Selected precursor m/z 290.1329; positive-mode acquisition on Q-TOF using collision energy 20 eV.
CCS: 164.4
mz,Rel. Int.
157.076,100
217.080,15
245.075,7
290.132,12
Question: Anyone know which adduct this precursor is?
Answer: [M+H]+
Question: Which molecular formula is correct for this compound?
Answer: C15H19N3OS
Question: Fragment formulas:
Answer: 245.075 C13H13N2OS+, 217.080 C12H13N2S+, 157.076 C10H9N2+
Question: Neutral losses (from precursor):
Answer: C2H7N (dimethylamine or ethylamine) to 245.075
Question: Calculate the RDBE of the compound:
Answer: 8
Question: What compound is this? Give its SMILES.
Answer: CC(SCc1ccn(-c2ccccc2)n1)C(=O)N(C)C
